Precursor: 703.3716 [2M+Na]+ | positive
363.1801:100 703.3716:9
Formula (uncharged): C19H24N4O2. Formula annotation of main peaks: 363.1801 C19H24N4NaO2+. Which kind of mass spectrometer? Bruker timsTOF Pro 2. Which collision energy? stepped 20/40/60 eV. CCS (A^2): 274.5.
